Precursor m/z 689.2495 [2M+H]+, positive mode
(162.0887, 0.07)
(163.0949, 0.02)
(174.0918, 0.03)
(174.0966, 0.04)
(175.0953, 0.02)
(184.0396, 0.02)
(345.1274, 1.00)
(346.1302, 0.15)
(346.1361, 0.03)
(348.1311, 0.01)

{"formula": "C18H20N2O3S", "fragments": "174.0918 C11H12NO+", "smiles": "O=C1CCCN1c1ccc(CNC(=O)CSc2ccoc2C)cc1", "name": "2-[(2-methylfuran-3-yl)sulfanyl]-N-{[4-(2-oxopyrrolidin-1-yl)phenyl]methyl}acetamide", "instrument": "Bruker timsTOF Pro 2", "collision_energy": "20 eV", "ccs": "252.9"}
